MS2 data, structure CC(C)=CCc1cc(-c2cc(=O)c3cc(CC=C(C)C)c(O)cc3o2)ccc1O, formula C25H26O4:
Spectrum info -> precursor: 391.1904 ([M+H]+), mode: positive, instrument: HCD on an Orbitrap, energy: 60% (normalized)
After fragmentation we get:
65.0384 Th, 5 / 93.0333 Th, 7 / 121.0282 Th, 8
149.0231 Th, 16 / 167.0338 Th, 30 / 195.0807 Th, 2
223.0753 Th, 6 / 225.0548 Th, 4 / 251.0701 Th, 9
252.0780 Th, 5 / 279.0652 Th, 100 / 280.0732 Th, 25
291.0655 Th, 2 / 307.1328 Th, 3 / 308.1411 Th, 3
335.1275 Th, 16 / 336.1355 Th, 7
